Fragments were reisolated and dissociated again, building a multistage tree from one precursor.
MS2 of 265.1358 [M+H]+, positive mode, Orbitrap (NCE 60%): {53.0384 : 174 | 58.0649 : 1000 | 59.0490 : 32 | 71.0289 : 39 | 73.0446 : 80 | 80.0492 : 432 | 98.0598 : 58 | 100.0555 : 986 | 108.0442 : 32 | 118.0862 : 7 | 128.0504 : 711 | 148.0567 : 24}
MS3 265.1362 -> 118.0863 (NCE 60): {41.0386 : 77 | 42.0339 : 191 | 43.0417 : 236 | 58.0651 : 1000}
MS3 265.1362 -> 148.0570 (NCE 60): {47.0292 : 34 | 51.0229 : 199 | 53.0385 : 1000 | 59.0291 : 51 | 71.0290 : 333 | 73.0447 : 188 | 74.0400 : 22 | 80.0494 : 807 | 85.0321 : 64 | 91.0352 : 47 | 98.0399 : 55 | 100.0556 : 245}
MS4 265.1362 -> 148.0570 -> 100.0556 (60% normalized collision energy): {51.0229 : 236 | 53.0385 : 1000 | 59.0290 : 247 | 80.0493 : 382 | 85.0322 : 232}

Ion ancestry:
C11H19F2N2O3+ -(C6H7F2NO)-> C5H12NO2+
C11H19F2N2O3+ -(C5H11NO2)-> C6H8F2NO+ -(CHFO)-> C5H7FN+
Formula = C11H18F2N2O3
Smiles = CCC(NC(=O)C1CCNCC1(F)F)C(=O)OC
Name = methyl 2-[(3,3-difluoropiperidin-4-yl)formamido]butanoate
